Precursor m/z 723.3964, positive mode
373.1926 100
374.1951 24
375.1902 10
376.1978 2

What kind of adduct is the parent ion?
[2M+Na]+
Monoisotopic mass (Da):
350.2028
Determine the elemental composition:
C19H30N2O2S
Which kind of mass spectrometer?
Bruker timsTOF Pro 2
Energy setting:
60 eV
Collision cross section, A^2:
265.1
